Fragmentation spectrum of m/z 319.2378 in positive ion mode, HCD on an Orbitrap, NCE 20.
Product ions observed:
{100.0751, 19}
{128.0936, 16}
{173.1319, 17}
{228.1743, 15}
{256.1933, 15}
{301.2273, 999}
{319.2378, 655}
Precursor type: [M+H]+. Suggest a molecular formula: C19H30N2O2. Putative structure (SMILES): OCCN1CCN(CC(O)c2ccc(C3CCCC3)cc2)CC1.
